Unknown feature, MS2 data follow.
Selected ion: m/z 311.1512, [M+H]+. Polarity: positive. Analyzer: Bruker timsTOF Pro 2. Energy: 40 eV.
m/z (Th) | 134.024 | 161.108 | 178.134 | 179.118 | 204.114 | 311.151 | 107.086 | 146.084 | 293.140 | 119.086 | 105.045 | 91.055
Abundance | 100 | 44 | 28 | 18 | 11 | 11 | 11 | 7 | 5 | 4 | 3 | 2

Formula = C17H18N4O2
Smiles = Cc1oc(C#N)cc1C(=O)Nc1ncc2c(n1)CCC(C)(C)C2
